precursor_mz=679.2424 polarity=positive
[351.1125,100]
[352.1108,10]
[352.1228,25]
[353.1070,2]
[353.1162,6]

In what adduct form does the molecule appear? [2M+Na]+
Exact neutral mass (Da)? 328.1257
Which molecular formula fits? C15H21FN2O3S
Which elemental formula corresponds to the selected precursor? C30H42F2N4NaO6S2+
Instrument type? Bruker timsTOF Pro 2
Energy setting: 40 eV
CCS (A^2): 235.2
